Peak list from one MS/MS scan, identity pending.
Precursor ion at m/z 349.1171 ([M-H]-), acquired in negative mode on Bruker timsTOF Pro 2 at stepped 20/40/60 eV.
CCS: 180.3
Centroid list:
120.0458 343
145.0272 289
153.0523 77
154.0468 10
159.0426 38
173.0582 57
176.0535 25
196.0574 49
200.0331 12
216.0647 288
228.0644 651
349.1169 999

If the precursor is [M-H]-, then M = 349.1171 + 1.0073 = 350.1244 Da.
How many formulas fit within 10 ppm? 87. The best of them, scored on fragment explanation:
C18H17F3N2O2 +0.5 ppm, 100%
C11H17F3N8S -1.5 ppm, 100%
C13H15FN8O3 -2.1 ppm, 100%
C16H22N4OS2 +2.5 ppm, 100%
Tie-break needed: C18H17F3N2O2 = C11H17F3N8S on fragment coverage. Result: C18H17F3N2O2 (+0.5 ppm, RDBE 10).
Proposed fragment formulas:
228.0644 C11H9F3NO-, loss of C7H7NO
216.0647 C10H9F3NO-, loss of C8H7NO
196.0574 C10H8F2NO-, loss of C8H8FNO
159.0426 C8H6F3-, loss of C10H10N2O2
145.0272 C7H4F3-, loss of C11H12N2O2
120.0458 C7H6NO-, loss of C11H10F3NO
Proposed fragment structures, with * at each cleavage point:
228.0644 *CCC(=O)NCc1cccc(C(F)(F)F)c1
216.0647 *CC(=O)NCc1cccc(C(F)(F)F)c1
159.0426 *Cc1cccc(C(F)(F)F)c1
145.0272 *c1cccc(C(F)(F)F)c1
The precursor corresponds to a C18H17F3N2O2 species with structure C(=O)(CCNC(=O)c1ccccc1)NCc1cccc(C(F)(F)F)c1.
